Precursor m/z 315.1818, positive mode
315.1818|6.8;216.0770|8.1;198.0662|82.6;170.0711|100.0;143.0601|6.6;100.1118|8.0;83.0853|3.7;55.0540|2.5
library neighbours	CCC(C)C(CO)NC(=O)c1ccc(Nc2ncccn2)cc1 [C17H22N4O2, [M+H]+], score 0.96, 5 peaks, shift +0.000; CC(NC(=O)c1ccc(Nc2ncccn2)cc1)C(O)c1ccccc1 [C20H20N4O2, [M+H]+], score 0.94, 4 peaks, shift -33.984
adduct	[M+H]+
neutral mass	314.1743
candidate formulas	C17H22N4O2 (+0.8 ppm), C11H28Cl2N6 (-2.3 ppm), C15H27N2O3P (-4.5 ppm); 14 CHNOPSFCl formulas within 5 ppm
formula	C17H22N4O2
fragments	198.0662 C11H8N3O+, 170.0711 C10H8N3+, 100.1118 C6H14N+, 83.0853 C6H11+
groups	amide, alcohol, aniline nitrogen, benzene ring, pyrimidine
smiles	CCC(C)C(CO)NC(=O)c1cccc(Nc2ncccn2)c1
instrument	Orbitrap ID-X
collision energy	merged NCE 20/30/60
